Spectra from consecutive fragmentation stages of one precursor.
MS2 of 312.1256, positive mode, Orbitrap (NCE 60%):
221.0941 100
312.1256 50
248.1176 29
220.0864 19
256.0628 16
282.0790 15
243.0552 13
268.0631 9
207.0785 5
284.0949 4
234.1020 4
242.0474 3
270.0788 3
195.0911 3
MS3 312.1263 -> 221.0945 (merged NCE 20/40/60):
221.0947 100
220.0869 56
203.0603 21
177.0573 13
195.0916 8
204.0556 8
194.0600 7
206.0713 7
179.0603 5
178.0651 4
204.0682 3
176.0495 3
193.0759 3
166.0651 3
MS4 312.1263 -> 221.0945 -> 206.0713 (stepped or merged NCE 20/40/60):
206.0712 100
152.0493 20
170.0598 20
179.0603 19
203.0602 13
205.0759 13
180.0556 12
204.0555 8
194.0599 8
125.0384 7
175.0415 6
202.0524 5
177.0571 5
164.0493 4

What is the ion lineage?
C18H19ClN3+ -(C4H8Cl)-> C14H11N3+ -(CH3)-> C13H8N3+
What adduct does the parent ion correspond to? [M+H]+. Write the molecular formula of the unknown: C18H18ClN3. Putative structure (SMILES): c1(N)nc2c(c(-c3ccccc3Cl)c1C#N)CC(CC)CC2. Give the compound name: 2-amino-4-(2-chlorophenyl)-6-ethyl-5,6,7,8-tetrahydro-3-quinolinecarbonitrile.
